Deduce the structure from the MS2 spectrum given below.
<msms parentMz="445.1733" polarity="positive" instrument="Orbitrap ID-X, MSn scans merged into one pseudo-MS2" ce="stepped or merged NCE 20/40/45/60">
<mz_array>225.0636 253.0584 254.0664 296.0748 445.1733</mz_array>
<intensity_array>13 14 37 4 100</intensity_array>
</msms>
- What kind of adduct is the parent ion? [M+Na]+
- what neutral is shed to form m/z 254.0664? C12H15O2
- Which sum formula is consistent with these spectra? C24H26N2O5
- Number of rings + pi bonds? 13
- In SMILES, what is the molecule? COc1ccc(NC(=O)c2ccco2)cc1NC(=O)COc1cc(C)ccc1C(C)C
- Common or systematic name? N-(3-{[(2-isopropyl-5-methylphenoxy)acetyl]amino}-4-methoxyphenyl)-2-furamide
